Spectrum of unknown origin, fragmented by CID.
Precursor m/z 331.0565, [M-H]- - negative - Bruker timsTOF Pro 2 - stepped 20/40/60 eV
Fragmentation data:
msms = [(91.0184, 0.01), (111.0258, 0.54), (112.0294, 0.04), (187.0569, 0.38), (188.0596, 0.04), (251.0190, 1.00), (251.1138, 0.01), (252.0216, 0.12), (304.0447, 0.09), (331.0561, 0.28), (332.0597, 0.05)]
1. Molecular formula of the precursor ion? C16H12FN2O3S-
2. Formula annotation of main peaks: 304.0447 C15H11FNO3S-, 251.0190 C12H8FO3S-, 187.0569 C12H8FO-, 111.0258 C6H4FO-
3. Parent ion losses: CHN (hydrogen cyanide) to 304.0447
4. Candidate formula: C16H13FN2O3S
5. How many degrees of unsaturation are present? 11
6. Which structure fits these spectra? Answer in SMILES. C(#N)C1(NS(=O)(=O)c2ccc(Oc3cccc(F)c3)cc2)CC1
7. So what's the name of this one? N-(1-cyanocyclopropyl)-4-(3-fluorophenoxy)benzene-1-sulfonamide
